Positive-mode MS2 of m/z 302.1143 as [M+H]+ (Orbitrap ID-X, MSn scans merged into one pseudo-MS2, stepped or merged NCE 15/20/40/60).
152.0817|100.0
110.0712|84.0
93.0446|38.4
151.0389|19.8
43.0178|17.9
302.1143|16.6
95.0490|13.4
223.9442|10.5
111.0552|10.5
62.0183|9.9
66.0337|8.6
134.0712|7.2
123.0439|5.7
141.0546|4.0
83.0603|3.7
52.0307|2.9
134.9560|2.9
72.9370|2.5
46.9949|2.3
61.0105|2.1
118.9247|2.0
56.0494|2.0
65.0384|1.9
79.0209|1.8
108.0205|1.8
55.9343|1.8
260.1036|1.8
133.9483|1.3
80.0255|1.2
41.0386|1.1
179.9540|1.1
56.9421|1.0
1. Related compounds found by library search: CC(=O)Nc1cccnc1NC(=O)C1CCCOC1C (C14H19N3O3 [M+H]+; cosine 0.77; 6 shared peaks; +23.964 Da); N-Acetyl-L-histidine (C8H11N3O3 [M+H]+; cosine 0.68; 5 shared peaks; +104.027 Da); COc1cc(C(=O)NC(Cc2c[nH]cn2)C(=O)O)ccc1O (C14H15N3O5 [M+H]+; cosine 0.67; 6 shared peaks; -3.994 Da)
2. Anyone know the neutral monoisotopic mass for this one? 301.1063
3. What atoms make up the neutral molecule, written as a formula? C15H15N3O4
4. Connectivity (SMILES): COc1ccc(Oc2ncccc2NC(C)=O)c(C(N)=O)c1
